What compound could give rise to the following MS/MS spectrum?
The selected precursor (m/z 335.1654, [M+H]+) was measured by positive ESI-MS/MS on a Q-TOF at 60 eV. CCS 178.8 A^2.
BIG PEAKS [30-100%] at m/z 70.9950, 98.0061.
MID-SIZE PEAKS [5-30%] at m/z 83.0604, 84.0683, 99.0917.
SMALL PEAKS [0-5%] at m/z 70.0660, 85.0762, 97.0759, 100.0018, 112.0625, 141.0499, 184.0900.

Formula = C15H22N6OS
Smiles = CC(C)C(C(=O)N1CCN(Cc2cscn2)CC1)n1cncn1
Name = 3-methyl-1-{4-[(1,3-thiazol-4-yl)methyl]piperazin-1-yl}-2-(1H-1,2,4-triazol-1-yl)butan-1-one
